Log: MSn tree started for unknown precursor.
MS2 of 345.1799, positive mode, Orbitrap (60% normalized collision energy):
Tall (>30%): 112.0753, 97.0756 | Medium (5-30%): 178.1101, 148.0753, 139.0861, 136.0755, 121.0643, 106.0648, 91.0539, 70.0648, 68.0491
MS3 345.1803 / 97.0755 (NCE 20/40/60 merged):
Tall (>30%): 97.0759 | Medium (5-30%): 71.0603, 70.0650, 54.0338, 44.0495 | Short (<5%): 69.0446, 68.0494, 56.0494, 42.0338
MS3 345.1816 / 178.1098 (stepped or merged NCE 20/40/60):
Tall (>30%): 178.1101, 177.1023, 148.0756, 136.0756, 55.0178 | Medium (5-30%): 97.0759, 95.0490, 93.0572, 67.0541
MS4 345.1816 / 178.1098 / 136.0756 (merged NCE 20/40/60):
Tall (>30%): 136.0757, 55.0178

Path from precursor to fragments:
C19H25N2O4+, minus C14H16O4 gives C5H9N2+
C19H25N2O4+, minus C9H11O3 gives C10H14N2O+, minus C2H4N gives C8H10NO+
Which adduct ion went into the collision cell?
[M+H]+
Give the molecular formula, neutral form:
C19H24N2O4
Which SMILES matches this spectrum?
Cc1ccccc1OCC(=O)N1CCN(CC(O)c2ccco2)CC1
